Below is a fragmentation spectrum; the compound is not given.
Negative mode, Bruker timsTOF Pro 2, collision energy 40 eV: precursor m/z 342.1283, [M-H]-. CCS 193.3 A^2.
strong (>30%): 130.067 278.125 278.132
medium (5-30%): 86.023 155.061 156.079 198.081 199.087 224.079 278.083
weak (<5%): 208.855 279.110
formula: C18H21N3O2S
smiles: Cc1ccc2cc(C(=O)N3CSCC3C(=O)NCC3CC3)[nH]c2c1
